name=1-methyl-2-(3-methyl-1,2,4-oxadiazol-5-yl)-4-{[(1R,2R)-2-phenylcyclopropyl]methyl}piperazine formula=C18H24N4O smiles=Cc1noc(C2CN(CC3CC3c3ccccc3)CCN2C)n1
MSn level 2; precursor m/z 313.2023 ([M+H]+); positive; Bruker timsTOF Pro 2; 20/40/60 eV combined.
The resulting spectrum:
           Peak m/z  Relative intensity          Annotation
===========================================================
            91.0545                 664               C7H7+
            99.0921                 132            C5H11N2+
           103.0548                  31               C8H7+
           115.0548                  84               C9H7+
           116.0625                 167               C9H8+
           128.0627                  26              C10H8+
           129.0705                 116              C10H9+
           131.0860                1000             C10H11+
           229.1701                 240           C15H21N2+
           313.2022                  59          C18H25N4O+
CCS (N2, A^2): 180.8
